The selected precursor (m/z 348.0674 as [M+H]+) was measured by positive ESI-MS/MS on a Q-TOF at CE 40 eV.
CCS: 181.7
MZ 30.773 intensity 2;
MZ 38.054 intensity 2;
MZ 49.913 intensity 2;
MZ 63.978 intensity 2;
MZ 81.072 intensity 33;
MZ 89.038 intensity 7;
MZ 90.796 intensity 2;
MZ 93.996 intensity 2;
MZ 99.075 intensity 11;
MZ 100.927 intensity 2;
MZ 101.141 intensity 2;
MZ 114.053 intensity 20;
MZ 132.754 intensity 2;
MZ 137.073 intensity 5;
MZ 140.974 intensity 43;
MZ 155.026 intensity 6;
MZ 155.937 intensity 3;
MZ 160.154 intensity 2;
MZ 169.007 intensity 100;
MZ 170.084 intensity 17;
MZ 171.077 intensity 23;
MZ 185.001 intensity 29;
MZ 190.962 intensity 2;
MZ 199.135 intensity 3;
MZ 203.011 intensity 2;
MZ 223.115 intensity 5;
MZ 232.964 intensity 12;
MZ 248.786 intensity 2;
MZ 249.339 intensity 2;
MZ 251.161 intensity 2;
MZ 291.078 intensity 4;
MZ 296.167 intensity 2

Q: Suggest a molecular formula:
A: C14H18ClNO5S
Q: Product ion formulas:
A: 155.026 C8H8ClO+; 140.974 C6H2ClO2+; 89.038 C7H5+
Q: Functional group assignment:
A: sulfonamide, benzene ring, aryl chloride
Q: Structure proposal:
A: CC1(NS(=O)(=O)c2cc3c(cc2Cl)OCCO3)CCCOC1
